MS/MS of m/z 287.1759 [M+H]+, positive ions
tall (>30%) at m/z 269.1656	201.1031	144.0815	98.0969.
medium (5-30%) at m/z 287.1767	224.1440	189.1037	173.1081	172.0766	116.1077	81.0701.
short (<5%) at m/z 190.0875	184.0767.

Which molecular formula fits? C17H22N2O2
Report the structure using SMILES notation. Cc1cccc2c(CC(=O)NCC3CCCC3O)c[nH]c12
Identified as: N-{[(1S,2R)-2-hydroxycyclopentyl]methyl}-2-(7-methyl-1H-indol-3-yl)acetamide
Which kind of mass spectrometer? Bruker timsTOF Pro 2
CE: 20 eV
Collision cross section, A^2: 172.4
